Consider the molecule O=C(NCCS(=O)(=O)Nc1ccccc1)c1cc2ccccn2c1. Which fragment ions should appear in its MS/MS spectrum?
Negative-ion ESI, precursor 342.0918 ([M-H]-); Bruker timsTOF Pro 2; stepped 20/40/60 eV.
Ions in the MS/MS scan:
<mz>91.043 92.051 155.005 156.013 170.028 182.028 342.092</mz>
<i>0.11 1.00 0.05 0.13 0.10 0.06 0.94</i>
CCS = 180.8
